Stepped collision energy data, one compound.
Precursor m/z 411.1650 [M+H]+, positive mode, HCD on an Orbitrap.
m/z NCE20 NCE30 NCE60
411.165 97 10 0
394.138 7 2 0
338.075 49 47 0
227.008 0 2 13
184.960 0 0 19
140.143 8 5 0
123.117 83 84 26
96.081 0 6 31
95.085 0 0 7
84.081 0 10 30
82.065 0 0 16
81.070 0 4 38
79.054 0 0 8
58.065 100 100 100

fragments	338.075 C16H21BrNO2+, 227.008 C10H12BrO+, 184.960 C7H6BrO+, 123.117 C9H15+, 96.081 C6H10N+, 84.081 C5H10N+, 82.065 C5H8N+, 81.070 C6H9+
formula	C20H31BrN2O2
smiles	CC(C)c1ccc(OCC(=O)NC2CC(C)(C)NC(C)(C)C2)c(Br)c1
